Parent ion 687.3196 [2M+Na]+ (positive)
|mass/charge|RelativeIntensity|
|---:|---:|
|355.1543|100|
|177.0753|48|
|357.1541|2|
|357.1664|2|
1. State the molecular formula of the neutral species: C17H21FN4O2
2. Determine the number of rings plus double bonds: 9
3. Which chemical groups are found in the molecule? amide, benzene ring, aryl fluoride
4. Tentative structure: C(C)(=O)N(C)Cc1cn(C2(c3ccc(F)cc3)CCOCC2)nn1
5. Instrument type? Bruker timsTOF Pro 2
6. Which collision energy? 40 eV
7. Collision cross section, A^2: 258.3
